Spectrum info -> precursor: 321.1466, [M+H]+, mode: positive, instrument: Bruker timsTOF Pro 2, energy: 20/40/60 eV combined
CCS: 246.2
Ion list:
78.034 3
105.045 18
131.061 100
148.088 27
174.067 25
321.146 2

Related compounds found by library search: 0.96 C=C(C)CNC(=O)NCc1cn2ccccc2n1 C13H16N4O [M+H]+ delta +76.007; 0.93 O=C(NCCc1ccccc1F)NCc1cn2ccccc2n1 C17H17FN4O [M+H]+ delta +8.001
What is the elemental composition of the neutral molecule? C17H16N6O
Peak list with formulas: 174.067 C9H8N3O+, 148.088 C8H10N3+, 131.061 C8H7N2+
Identify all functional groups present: urea, pyridine, imidazole
Which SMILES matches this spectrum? O=C(NCc1cn2ccccc2n1)NCc1cn2ccccc2n1
Give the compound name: 1,3-bis({imidazo[1,2-a]pyridin-2-yl}methyl)urea
